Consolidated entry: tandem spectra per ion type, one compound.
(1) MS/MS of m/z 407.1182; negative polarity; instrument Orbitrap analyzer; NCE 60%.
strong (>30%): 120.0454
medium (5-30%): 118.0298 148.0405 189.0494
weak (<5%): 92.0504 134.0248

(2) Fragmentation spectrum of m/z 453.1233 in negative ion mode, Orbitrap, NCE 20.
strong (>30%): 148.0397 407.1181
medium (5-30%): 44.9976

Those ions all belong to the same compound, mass 408.1255 from 407.1182 as [M-H]-; 408.1251 from 453.1233 as [M+HCOO]-.
Formula: C21H20N4O3S
Fragments: from the [M-H]- precursor, 189.0494 C10H9N2S-, 148.0405 C8H6NO2-, 120.0454 C7H6NO-, 118.0298 C7H4NO-, 92.0504 C6H6N-
Smiles: O=C(Cn1c(=O)oc2ccccc21)NCCn1nc(-c2cccs2)cc1C1CC1
